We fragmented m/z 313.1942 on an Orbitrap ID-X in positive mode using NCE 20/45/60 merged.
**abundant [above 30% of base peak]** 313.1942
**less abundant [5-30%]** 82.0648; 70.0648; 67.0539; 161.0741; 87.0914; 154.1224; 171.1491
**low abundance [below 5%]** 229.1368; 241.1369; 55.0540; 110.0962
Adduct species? [M+H]+. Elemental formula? C16H28N2O2S. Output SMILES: O=C(CSC1CCCC1)NC1CCN(C2CCOCC2)C1.
